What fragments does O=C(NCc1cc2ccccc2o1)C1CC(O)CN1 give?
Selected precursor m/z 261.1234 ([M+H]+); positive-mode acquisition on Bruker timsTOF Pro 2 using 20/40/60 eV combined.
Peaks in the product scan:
68.050 72
77.039 127
86.060 241
103.054 75
105.034 20
131.050 999
261.123 37
